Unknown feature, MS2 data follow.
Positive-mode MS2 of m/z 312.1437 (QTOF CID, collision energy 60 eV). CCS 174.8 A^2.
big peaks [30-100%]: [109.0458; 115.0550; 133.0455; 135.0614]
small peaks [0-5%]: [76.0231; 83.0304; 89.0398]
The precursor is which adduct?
[M+H]+
Which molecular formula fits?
C16H22FNO2S
Write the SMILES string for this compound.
CC(C)(C)S(=O)CCNC(=O)C1(c2ccc(F)cc2)CC1
